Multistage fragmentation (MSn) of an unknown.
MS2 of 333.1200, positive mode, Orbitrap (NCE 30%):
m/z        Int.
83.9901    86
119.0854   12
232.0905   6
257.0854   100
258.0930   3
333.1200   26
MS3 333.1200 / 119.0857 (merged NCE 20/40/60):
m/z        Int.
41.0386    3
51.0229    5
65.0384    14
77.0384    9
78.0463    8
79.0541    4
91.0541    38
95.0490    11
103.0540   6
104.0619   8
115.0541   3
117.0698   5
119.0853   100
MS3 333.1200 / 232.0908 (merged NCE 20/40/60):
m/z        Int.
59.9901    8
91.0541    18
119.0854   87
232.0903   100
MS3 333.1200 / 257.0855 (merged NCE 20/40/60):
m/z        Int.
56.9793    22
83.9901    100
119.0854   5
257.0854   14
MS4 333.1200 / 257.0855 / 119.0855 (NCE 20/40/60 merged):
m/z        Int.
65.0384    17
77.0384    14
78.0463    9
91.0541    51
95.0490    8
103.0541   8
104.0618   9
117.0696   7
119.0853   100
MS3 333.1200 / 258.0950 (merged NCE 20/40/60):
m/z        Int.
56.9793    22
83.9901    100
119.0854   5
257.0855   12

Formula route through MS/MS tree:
C16H21N4S2+, minus C7H10N4S2 gives C9H11+
C16H21N4S2+, minus C3H8S gives C13H13N4S+, minus C4H2N4S gives C9H11+
C16H21N4S2+, minus C3H7S gives C13H14N4S+
Ion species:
[M+H]+
Predicted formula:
C16H20N4S2
Any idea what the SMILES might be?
CCCSCc1nnc2sc(Cc3ccc(C)c(C)c3)nn12
